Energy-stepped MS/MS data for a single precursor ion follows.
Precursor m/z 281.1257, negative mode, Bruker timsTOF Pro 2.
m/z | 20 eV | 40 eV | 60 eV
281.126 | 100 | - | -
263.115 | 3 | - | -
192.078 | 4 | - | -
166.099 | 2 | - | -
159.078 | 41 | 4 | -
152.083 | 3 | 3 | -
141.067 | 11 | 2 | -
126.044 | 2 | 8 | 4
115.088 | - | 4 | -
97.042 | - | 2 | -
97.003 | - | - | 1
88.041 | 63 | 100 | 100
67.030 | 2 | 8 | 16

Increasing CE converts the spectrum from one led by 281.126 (C12H17N4O4-) to one led by 88.041 (C3H6NO2-).
ADDUCT	[M-H]-
FRAGMENTS	159.078 C6H11N2O3-, 141.067 C6H9N2O2-, 88.041 C3H6NO2-, 67.030 C3H3N2-
FORMULA	C12H18N4O4
SMILES	CC(NC(=O)CN(C)C(=O)C(C)n1cccn1)C(=O)O
